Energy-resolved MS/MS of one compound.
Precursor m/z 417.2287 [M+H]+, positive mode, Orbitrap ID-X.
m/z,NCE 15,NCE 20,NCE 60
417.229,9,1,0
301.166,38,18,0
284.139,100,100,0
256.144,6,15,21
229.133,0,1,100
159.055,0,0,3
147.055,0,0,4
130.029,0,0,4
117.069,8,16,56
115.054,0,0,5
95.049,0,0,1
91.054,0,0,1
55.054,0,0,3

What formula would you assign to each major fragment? 301.166 C16H21N4O2+, 284.139 C16H18N3O2+, 256.144 C15H18N3O+, 117.069 C9H9+. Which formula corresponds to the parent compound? C25H28N4O2. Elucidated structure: O=C(Cn1nc(N2CCCCCC2)c2ccccc2c1=O)NC1CCc2ccccc21. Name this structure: 2-[4-(AZEPAN-1-YL)-1-OXO-1,2-DIHYDROPHTHALAZIN-2-YL]-N-(2,3-DIHYDRO-1H-INDEN-1-YL)ACETAMIDE.
